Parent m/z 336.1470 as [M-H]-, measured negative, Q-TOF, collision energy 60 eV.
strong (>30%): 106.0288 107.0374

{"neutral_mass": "337.1539", "precursor_ion": "C18H18N5O2-", "formula": "C18H19N5O2", "smiles": "Cc1ccc(C(=O)N2CCCC(c3nc(-c4ncc[nH]4)no3)C2)cc1"}
